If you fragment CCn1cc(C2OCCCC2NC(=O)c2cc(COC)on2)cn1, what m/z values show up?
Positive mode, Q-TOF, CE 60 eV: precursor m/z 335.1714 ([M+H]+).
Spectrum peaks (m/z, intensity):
[81.0461,64] C4H5N2+
[95.0613,11] C5H7N2+
[109.0770,100] C6H9N2+
[123.0561,7] C6H7N2O+
[123.0924,29] C7H11N2+
[140.0348,17] C6H6NO3+
[150.0790,8] C8H10N2O+
[151.0873,17] C8H11N2O+
